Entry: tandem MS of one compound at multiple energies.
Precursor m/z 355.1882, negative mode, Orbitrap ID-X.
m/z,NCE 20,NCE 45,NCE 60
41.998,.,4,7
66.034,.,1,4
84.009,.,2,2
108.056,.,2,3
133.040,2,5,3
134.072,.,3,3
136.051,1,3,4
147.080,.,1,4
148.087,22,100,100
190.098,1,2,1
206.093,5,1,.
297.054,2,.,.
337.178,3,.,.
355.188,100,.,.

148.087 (C8H10N3-) becomes the base peak at high energy, while 355.188 (C18H23N6O2-) holds that role at low energy.
Adduct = [M-H]-
Fragments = 148.087 C8H10N3-
Formula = C18H24N6O2
Smiles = CN(C)c1ncccc1C(=O)NCC1CCC(c2nc(C3CC3)n[nH]2)O1
